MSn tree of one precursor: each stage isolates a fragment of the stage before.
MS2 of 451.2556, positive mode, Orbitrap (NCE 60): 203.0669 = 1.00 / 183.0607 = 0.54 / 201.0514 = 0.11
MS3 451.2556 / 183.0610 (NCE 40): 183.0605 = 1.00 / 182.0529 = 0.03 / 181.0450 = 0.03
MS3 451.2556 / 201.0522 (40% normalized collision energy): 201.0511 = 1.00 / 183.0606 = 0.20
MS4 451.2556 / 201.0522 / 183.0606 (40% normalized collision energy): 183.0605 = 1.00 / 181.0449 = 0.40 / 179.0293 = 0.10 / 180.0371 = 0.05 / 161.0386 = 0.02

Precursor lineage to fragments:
C28H33F2N2O+, minus C15H25FN2O gives C13H8F+
C28H33F2N2O+, minus C15H26N2O gives C13H7F2+
1. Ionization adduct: [M+H]+
2. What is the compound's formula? C28H32F2N2O
3. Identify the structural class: Diphenylmethanes
4. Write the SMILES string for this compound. Fc1ccc(C(OCCN2CCN(CCCc3ccccc3)CC2)c2ccc(F)cc2)cc1
5. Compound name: Vanoxerine
